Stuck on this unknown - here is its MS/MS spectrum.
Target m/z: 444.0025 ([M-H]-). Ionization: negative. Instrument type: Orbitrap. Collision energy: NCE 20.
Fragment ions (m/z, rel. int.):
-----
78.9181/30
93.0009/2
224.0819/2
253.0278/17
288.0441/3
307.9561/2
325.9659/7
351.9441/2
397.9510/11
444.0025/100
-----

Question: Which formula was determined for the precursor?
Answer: C19H15BrN3O3S-
Question: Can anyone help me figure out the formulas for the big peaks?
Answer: 288.0441 C13H10N3O3S-
Question: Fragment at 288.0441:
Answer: C13H10N3O3S-
Question: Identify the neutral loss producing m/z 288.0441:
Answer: C6H5Br
Question: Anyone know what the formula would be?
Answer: C19H16BrN3O3S
Question: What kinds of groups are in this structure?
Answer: amide; benzene ring; aryl bromide
Question: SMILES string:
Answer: CCS(=O)(=O)c1ccc(-c2ccc(NC(=O)c3ccccc3Br)cc2)nn1
